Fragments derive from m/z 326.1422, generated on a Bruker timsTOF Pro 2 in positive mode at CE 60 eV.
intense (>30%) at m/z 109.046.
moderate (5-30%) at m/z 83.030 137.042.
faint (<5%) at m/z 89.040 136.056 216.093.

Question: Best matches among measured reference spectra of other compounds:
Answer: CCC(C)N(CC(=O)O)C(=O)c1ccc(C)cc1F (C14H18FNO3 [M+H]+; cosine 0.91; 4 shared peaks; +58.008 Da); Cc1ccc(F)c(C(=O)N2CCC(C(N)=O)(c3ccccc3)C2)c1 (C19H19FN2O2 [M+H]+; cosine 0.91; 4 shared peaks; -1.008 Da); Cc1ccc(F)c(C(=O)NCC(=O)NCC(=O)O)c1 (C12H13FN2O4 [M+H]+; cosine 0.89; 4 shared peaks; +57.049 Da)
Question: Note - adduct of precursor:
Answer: [M+H]+
Question: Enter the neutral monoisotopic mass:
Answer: 325.1339
Question: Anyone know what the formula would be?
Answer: C17H16FN5O
Question: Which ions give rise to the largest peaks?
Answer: 109.046 C7H6F+
Question: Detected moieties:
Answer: amide; benzene ring; pyrazole; aryl fluoride
Question: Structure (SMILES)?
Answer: Cc1cc(F)cc(C(=O)Nc2cc(C)nn2-c2ccc(C)nn2)c1
